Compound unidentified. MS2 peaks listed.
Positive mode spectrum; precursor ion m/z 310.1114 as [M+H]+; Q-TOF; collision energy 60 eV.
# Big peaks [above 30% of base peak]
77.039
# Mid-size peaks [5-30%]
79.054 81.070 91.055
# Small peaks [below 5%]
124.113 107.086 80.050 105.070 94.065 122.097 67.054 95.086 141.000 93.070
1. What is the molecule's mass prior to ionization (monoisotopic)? 309.1035
2. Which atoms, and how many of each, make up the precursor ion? C15H20NO4S+
3. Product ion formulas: 81.070 C6H9+, 79.054 C6H7+, 77.039 C6H5+
4. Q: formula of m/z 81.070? C6H9+
5. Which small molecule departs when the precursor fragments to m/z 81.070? C9H11NO4S
6. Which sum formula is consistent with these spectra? C15H19NO4S
7. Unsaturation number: 7
8. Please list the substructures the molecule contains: carboxylic acid, sulfonamide, benzene ring, pyrrolidine
9. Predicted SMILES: O=C(O)C1CC2CCCCC2N1S(=O)(=O)c1ccccc1
